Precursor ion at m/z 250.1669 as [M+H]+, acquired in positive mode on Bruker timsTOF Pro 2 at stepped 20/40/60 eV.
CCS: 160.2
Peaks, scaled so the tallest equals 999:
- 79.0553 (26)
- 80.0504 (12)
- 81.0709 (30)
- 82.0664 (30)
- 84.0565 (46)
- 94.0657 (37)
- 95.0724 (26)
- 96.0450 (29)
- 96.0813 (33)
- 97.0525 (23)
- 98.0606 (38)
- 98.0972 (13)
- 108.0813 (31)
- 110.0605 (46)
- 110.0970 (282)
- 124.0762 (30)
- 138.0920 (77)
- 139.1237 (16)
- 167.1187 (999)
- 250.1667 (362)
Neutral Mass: 249.1590
Precursor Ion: C12H20N5O+
Fragments: 167.1187 C9H15N2O+; 138.0920 C8H12NO+; 110.0970 C7H12N+; 110.0605 C6H8NO+; 84.0565 C3H6N3+
Formula: C12H19N5O
Rdbe: 6
Groups: lactam; tertiary amine; piperidine
Smiles: CN1CC2C(CCCN2Cc2cnnn2C)C1=O
